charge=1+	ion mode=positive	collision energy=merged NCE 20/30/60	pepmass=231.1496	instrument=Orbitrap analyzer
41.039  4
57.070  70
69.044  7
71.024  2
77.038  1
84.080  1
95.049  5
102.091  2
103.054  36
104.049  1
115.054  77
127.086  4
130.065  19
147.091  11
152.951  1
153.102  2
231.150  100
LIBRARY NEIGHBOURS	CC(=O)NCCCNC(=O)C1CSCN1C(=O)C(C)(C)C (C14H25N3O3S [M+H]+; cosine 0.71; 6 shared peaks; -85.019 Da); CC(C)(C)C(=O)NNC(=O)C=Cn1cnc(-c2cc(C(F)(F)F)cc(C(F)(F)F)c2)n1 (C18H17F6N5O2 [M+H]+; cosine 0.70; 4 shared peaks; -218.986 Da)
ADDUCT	[M+H]+
NEUTRAL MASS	230.1419
FORMULA	C14H18N2O
DIAGNOSTIC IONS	57.070 = butyl cation
SMILES	CC(C)(C)C(=O)N1N=CCC1c1ccccc1
